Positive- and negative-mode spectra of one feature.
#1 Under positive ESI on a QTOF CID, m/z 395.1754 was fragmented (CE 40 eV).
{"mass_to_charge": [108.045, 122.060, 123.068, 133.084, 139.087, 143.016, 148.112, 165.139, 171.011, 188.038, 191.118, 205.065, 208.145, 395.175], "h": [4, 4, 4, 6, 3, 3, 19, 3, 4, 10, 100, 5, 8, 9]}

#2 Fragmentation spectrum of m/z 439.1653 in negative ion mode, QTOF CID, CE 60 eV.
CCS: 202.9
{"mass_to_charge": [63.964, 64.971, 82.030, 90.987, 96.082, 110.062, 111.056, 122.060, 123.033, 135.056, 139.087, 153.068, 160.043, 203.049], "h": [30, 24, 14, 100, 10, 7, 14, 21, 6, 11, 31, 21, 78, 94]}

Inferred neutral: 394.1681 from 395.1754 as [M+H]+, 394.1671 from 439.1653 as [M+HCOO]-
1. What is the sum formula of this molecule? C18H26N4O4S
2. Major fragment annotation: from the [M+HCOO]- precursor, 203.049 C7H11N2O3S-; 160.043 C6H10NO2S-; 139.087 C7H11N2O-; 90.987 C2H3O2S-; 63.964 O2S-
3. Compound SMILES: CC(C)(C)c1ccncc1CNC(=O)N1CC2(C1)C(C(N)=O)CCS2(=O)=O
4. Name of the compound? N2-[(4-tert-butylpyridin-3-yl)methyl]-5,5-dioxo-5lambda6-thia-2-azaspiro[3.4]octane-2,8-dicarboxamide
